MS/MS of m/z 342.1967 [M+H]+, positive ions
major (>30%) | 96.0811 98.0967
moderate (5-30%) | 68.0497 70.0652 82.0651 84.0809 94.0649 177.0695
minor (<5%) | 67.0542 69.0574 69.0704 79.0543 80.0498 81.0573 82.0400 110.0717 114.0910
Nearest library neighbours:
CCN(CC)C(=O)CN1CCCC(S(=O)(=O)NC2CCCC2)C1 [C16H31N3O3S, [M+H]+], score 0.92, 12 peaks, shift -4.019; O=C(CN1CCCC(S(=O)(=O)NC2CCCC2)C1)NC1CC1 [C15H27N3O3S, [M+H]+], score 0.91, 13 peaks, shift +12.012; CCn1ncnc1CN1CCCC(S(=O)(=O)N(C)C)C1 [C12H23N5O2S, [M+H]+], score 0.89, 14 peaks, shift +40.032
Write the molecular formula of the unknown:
C15H27N5O2S
Main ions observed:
98.0967 C6H12N+, 96.0811 C6H10N+, 70.0652 C4H8N+
Degrees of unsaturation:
5
Which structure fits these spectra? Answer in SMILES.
CCn1ncnc1CN1CCCC(S(=O)(=O)NC2CCCC2)C1
Instrument:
Bruker timsTOF Pro 2
Collision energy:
60 eV
CCS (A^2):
180.8
